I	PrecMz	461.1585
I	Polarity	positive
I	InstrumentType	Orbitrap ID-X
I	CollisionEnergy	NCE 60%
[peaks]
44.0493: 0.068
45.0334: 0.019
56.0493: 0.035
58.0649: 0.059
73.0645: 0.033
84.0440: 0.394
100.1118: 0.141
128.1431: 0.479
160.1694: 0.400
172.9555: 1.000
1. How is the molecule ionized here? [M+H]+
2. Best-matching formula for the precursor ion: C21H31Cl2N2O5+
3. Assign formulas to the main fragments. 172.9555 C7H3Cl2O+; 160.1694 C9H22NO+; 128.1431 C8H18N+
4. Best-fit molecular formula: C21H30Cl2N2O5
5. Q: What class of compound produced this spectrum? Carboxylic acids and derivatives / Amino acids, peptides, and analogues
6. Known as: Loxiglumide
7. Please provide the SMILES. CCCCCN(CCCOC)C(=O)C(CCC(=O)O)NC(=O)c1ccc(Cl)c(Cl)c1
